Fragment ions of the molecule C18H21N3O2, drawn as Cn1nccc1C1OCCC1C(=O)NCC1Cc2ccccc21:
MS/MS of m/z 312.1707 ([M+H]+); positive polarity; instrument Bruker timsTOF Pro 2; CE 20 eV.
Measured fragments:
312.1710 (1.00)
153.1027 (0.38)
135.0925 (0.10)
179.0819 (0.08)
134.0967 (0.07)
160.0765 (0.07)
176.1075 (0.05)
294.1606 (0.05)
269.1458 (0.05)
212.1060 (0.04)
226.1340 (0.04)
109.0400 (0.04)
105.0698 (0.03)
230.1176 (0.03)
Ion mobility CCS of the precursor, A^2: 174.6
